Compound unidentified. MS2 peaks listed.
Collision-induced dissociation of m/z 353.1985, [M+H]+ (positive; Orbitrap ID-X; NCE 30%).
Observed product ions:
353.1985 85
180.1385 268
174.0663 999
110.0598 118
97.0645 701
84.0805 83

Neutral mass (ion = [M+H]+): 353.1985 - 1.0073 = 352.1912 Da.
Tolerance 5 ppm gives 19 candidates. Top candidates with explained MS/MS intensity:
C17H25FN4O3 +0.4 ppm, 100%
C11H26FN8O2P +3.4 ppm, 100%
C20H24N4O2 +3.7 ppm, 100%
Parsimony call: C20H24N4O2 (+3.7 ppm, RDBE 11) beats C17H25FN4O3, which covers the fragments equally but needs more heteroatom kinds.
With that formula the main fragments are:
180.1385 C11H18NO+, loss of C9H7N3O
174.0663 C9H8N3O+, loss of C11H17NO
110.0598 C6H8NO+, loss of C14H17N3O
97.0645 C6H9O+, loss of C14H16N4O
84.0805 C5H10N+, loss of C15H15N3O2; tetrahydropyridinium (piperidine type)
Product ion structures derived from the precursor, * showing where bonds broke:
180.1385 *C1CCN(C(=O)C2CC2(C)C)CC1
174.0663 *Oc1ncc(-c2ccncc2)cn1
97.0645 *C(=O)C1CC1(C)C
84.0805 *C1CCN(*)CC1
Everything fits 2-{[1-(2,2-dimethylcyclopropanecarbonyl)piperidin-4-yl]oxy}-5-(pyridin-4-yl)pyrimidine, C20H24N4O2, SMILES CC1(C)CC1C(=O)N1CCC(Oc2ncc(-c3ccncc3)cn2)CC1.
Be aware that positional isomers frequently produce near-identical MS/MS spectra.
